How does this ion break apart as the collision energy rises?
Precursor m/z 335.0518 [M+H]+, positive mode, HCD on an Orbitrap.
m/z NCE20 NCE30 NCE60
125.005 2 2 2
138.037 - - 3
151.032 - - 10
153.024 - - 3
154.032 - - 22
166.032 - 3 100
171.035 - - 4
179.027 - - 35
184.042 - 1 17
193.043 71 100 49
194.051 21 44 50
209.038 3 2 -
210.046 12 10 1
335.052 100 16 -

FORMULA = C15H14N2O3S2
SMILES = c1(CS(=O)(=O)c2ccccc2)nc2sc(C)c(C)c2c(=O)[nH]1
